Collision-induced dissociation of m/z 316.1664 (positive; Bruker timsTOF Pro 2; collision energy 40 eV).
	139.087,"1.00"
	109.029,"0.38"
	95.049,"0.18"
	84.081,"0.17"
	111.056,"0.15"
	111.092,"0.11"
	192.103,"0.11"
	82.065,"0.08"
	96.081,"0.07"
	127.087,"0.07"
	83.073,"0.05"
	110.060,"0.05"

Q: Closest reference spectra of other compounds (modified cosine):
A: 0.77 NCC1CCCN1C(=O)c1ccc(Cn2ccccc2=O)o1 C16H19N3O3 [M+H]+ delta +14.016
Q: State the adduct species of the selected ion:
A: [M+H]+
Q: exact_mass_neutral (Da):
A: 315.1583
Q: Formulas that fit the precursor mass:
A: C14H28ClF2NS (-2.5 ppm), C17H21N3O3 (+2.6 ppm), C11H23F2N3O5 (-4.6 ppm); 33 CHNOPSFCl formulas within 10 ppm
Q: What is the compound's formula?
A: C17H21N3O3
Q: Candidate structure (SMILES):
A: CNC1CCCN(C(=O)c2ccc(Cn3ccccc3=O)o2)C1
